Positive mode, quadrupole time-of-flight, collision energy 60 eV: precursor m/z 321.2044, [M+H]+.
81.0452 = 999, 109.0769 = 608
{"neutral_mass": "320.1961", "formula": "C15H24N6O2", "precursor_ion": "C15H25N6O2+", "fragments": "109.0769 C6H9N2+; 81.0452 C4H5N2+", "smiles": "CCn1cc(CN2CC(OC)CC2c2n[nH]c(=O)n2CC)cn1"}
